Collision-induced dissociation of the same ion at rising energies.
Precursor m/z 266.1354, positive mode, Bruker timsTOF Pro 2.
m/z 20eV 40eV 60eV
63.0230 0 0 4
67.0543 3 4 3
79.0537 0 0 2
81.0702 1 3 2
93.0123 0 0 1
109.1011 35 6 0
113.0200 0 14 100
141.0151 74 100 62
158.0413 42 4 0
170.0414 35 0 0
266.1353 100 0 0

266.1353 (C15H18F2NO+) dominates at low energy and 113.0200 (C6H3F2+) at high energy.
adduct: [M+H-CH3OH]+
fragments: 170.0414 C8H6F2NO+; 158.0413 C7H6F2NO+; 141.0151 C7H3F2O+; 113.0200 C6H3F2+; 109.1011 C8H13+
formula: C16H21F2NO2
smiles: C(CC1(CNC(=O)c2cc(F)ccc2F)CCCC1)OC
